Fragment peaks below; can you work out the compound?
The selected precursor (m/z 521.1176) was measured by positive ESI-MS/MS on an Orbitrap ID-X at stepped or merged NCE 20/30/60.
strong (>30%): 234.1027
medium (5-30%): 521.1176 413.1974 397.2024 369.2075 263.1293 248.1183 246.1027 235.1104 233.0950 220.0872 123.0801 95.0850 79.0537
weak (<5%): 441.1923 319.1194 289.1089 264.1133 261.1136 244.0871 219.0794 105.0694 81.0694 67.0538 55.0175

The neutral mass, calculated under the [M+H]+ assumption, is 521.1176 - 1.0073 = 520.1103 Da.
The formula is C26H25BrN4O3 (-1.3 ppm, RDBE 16).
Observed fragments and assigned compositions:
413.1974 C25H25N4O2+, loss of CHBrO
263.1293 C16H15N4+, loss of C10H11BrO3
248.1183 C16H14N3+, loss of C10H12BrNO3
246.1027 C16H12N3+, loss of C10H14BrNO3
234.1027 C15H12N3+, loss of C11H14BrNO3
220.0872 C14H10N3+, loss of C12H16BrNO3
123.0801 C8H11O+, loss of C18H15BrN4O2
95.0850 C7H11+, loss of C19H15BrN4O3
79.0537 C6H7+, loss of C20H19BrN4O3
The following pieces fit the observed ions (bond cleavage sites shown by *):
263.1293 *NC(*)Cc1ccc(Nc2nccc3ccncc23)cc1
248.1183 *C(*)Cc1ccc(Nc2nccc3ccncc23)cc1
246.1027 *C(*)Cc1ccc(Nc2nccc3ccncc23)cc1
234.1027 *Cc1ccc(Nc2nccc3ccncc23)cc1
Which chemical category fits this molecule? Amino acids, peptides, and analogues
Spectrum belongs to Zaurategrast (C26H25BrN4O3); structure given as O=C(O)C(Cc1ccc(Nc2nccc3ccncc23)cc1)NC1=C(Br)C(=O)C12CCCCC2.
